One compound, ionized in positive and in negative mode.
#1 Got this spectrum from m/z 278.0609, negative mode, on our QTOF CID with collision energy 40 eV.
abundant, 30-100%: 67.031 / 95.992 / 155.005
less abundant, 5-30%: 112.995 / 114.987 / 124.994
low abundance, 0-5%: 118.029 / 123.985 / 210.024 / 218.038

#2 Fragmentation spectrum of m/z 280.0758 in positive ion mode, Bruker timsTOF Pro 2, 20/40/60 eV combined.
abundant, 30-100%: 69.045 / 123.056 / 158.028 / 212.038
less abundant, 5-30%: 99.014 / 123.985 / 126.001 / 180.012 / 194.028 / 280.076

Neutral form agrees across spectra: 279.0682 from 278.0609 as [M-H]-; 279.0685 from 280.0758 as [M+H]+.
formula: C12H13N3O3S
fragments: from the [M+H]+ precursor, 212.038 C9H10NO3S+; 158.028 C6H8NO2S+; 126.001 C5H4NOS+; 123.056 C6H7N2O+; 69.045 C3H5N2+
smiles: COC(=O)c1csc(NC(=O)CCn2cccn2)c1
name: methyl 5-[3-(1H-pyrazol-1-yl)propanamido]thiophene-3-carboxylate
